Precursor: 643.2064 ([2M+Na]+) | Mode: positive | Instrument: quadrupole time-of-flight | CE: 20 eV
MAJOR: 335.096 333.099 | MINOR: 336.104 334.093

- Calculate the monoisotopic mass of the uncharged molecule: 310.1084
- Formula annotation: C15H19ClN2O3
